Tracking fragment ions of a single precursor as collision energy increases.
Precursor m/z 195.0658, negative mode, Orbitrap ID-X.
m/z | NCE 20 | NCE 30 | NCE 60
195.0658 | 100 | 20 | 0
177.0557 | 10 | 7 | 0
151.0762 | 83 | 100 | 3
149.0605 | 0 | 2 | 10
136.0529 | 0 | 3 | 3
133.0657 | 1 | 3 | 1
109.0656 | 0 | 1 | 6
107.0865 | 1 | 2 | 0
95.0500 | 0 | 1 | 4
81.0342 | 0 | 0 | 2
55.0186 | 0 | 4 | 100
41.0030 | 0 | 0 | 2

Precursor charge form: [M-H]-. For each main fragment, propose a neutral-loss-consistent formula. 151.0762 C9H11O2-; 149.0605 C9H9O2-. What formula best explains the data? C10H12O4. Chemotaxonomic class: Benzenoids > Benzene and substituted derivatives > Benzoic acids and derivatives. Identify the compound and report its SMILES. Cc1c(C)c(C(=O)O)c(O)c(C)c1O. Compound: 2,4-dihydroxy-3,5,6-trimethylbenzoic acid. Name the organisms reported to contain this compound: Umbelopsis ramanniana, Aspergillus nidulans.
